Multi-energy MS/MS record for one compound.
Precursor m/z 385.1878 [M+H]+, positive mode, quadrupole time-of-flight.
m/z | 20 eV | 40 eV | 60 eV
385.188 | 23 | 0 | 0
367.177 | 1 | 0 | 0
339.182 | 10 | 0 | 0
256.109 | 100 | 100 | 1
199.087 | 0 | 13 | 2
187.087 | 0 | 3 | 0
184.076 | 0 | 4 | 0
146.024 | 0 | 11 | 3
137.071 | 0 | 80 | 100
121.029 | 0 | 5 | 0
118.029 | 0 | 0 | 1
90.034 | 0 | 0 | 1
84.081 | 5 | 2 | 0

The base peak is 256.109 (C14H14N3O2+) when the collision energy is low and 137.071 (C7H9N2O+) when it is high.
1. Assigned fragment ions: 339.182 C19H23N4O2+; 256.109 C14H14N3O2+; 199.087 C12H11N2O+; 146.024 C8H4NO2+; 137.071 C7H9N2O+
2. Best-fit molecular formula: C20H24N4O4
3. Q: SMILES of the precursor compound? Cc1nn(C)c(C)c1C(=O)Nc1cccc(C(=O)N2CCCCC2C(=O)O)c1
